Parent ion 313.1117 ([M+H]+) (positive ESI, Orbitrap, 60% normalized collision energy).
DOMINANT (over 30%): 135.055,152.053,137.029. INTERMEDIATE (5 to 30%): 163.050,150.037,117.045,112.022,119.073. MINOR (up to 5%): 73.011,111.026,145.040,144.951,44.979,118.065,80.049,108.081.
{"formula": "C16H16N4OS", "smiles": "Cc1csc(C2CCCN2C(=O)c2ccc3cc[nH]c3n2)n1"}
